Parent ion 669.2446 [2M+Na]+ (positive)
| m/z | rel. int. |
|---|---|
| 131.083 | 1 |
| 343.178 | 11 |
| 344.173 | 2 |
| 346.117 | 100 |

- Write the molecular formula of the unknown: C18H17N3O3
- Composition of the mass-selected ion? C36H34N6NaO6+
- What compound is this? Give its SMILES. O=C(NCc1noc(-c2ccco2)n1)C1CCCc2ccccc21
- MS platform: Bruker timsTOF Pro 2
- Collision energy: 40 eV
- CCS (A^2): 250.1
